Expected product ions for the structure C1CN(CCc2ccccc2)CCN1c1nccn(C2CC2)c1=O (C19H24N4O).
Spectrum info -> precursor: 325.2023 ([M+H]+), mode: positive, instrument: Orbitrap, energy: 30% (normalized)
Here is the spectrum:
	105.0697; 4.4 C8H9+
	148.1118; 4.9 C10H14N+
	174.1276; 8.3 C12H16N+
	175.1229; 6.5 C11H15N2+
	178.0973; 100.0 C9H12N3O+
	325.2017; 17.2 C19H25N4O+
